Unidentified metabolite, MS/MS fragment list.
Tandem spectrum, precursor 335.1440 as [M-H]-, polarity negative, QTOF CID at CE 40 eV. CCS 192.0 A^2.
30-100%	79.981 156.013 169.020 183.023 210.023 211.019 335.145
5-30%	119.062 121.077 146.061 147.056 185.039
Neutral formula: C17H24N2O3S
What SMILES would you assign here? CC(C)=CC1C(C(=O)NCc2cccc(S(N)(=O)=O)c2)C1(C)C
